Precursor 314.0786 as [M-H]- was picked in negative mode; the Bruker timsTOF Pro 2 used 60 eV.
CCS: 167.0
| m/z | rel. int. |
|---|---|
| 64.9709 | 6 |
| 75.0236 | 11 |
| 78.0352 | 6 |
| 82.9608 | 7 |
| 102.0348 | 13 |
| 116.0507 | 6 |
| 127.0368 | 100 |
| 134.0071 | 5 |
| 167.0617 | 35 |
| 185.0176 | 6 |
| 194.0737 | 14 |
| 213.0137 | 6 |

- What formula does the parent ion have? C13H14F2N3O2S-
- Formula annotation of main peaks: 134.0071 C7H4NS-; 127.0368 C7H5F2-; 78.0352 C5H4N-; 75.0236 C6H3-; 64.9709 HO2S-
- Fragment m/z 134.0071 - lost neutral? C6H10F2N2O2
- Neutral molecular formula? C13H15F2N3O2S
- Anyone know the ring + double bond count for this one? 7
- Structural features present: sulfonamide, benzene ring, pyrazole
- Translate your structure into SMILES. Cn1cc(CCNS(=O)(=O)c2ccccc2C(F)F)cn1
